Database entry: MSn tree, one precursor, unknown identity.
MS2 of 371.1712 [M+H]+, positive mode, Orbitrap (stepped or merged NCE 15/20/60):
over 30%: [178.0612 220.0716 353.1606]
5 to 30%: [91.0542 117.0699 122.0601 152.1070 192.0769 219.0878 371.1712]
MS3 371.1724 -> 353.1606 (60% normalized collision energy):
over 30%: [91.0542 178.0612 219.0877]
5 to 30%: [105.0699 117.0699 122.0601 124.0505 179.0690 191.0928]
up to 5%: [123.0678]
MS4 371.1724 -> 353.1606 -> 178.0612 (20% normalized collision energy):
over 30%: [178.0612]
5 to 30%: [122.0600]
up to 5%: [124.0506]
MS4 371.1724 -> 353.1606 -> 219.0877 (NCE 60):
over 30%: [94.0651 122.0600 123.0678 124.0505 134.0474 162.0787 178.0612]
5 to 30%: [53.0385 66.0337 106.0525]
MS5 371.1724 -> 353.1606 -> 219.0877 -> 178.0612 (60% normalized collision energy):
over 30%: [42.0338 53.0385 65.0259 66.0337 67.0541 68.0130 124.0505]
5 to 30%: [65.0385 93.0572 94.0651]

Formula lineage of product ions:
C19H23N4O4+ -(H2O)-> C19H21N4O3+ -(C11H13NO)-> C8H8N3O2+
C19H23N4O4+ -(H2O)-> C19H21N4O3+ -(C9H10O)-> C10H11N4O2+ -(C2H3N)-> C8H8N3O2+
Identify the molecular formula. C19H22N4O4
SMILES: Cc1[nH]c2cc(=O)[nH]n2c(=O)c1CCC(=O)NC(CO)Cc1ccccc1
